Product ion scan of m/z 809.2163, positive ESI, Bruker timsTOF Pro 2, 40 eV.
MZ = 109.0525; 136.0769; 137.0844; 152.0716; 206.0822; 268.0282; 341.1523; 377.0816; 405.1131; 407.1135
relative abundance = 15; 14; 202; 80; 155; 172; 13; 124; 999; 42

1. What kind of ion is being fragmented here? [2M+H]+
2. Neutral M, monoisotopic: 404.1042
3. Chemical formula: C19H20N2O6S
4. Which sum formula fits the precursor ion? C38H41N4O12S2+
5. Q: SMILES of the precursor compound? c1ccc(NS(=O)(=O)c2ccc(N3CC(C(=O)O)CC3=O)cc2)cc1OCC
6. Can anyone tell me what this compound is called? 1-{4-[(3-ethoxyphenyl)sulfamoyl]phenyl}-5-oxopyrrolidine-3-carboxylic acid
